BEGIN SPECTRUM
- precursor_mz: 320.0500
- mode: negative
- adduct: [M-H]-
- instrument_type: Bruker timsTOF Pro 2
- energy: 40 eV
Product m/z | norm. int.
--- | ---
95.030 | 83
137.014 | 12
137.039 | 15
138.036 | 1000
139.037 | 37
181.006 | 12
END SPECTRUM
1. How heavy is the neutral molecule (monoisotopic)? 321.0568
2. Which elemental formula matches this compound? C16H13ClFNO3
3. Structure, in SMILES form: O=C(O)CC(NC(=O)c1ccc(F)cc1)c1cccc(Cl)c1
